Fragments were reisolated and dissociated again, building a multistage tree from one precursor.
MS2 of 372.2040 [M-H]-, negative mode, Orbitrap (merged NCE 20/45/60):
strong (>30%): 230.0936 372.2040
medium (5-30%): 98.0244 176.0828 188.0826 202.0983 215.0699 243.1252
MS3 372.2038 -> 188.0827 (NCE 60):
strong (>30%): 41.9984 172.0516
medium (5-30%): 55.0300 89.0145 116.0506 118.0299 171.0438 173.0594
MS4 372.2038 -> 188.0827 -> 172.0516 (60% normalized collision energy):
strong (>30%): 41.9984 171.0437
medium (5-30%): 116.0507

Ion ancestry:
C19H26N5O3- -(C9H16N2O2)-> C10H10N3O- -(CH4)-> C9H6N3O-
{"formula": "C19H27N5O3", "smiles": "Cc1nn(C)c2[nH]c(=O)c(CCC(=O)NCC(=O)N3CCCCC3)c(C)c12"}
